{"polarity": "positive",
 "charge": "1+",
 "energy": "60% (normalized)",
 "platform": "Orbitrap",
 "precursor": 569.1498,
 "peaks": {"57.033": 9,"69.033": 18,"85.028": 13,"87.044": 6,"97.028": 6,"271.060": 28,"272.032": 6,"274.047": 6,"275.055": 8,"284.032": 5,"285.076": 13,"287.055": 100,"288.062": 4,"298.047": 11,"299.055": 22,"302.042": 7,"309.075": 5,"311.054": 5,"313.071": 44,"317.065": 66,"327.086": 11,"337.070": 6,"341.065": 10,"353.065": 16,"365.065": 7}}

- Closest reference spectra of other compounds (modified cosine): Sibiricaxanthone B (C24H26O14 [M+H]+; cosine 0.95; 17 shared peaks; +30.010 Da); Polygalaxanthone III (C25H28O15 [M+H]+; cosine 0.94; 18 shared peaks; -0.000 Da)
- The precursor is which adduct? [M+H]+
- Formula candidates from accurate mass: C25H28O15 (-0.5 ppm), C17H32N2O17S (+0.6 ppm), C26H32O10S2 (-2.1 ppm); 400 CHNOPSFCl formulas within 5 ppm
- Write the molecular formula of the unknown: C25H28O15
- Formula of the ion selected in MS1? C25H29O15+
- Biosynthetic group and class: Shikimates and Phenylpropanoids; Xanthones; Plant xanthones
- Predicted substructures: phenol, alcohol, methoxy, benzene ring
- Molecule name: Polygalaxanthone XI
- Structure, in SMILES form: COc1cc2c(=O)c3c(O)c(C4OC(CO)C(O)C(O)C4OC4OCC(O)(CO)C4O)c(O)cc3oc2cc1O
